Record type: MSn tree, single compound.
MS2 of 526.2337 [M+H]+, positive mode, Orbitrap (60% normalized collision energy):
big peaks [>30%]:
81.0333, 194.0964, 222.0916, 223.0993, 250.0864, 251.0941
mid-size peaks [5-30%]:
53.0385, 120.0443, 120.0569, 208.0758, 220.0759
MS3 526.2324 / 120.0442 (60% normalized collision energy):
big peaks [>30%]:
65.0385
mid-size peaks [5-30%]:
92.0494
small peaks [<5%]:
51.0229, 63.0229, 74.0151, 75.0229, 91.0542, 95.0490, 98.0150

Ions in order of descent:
C31H32N3O5+, minus C24H26N2O4 gives C7H6NO+
1. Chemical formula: C31H31N3O5
2. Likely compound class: Organoheterocyclic compounds > Diazanaphthalenes > Benzodiazines
3. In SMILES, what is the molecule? c1(CN2C(=O)c3ccccc3NC2c2ccc(OC)c(COc3c(C)cc(NC(C)=O)cc3C)c2)ccco1
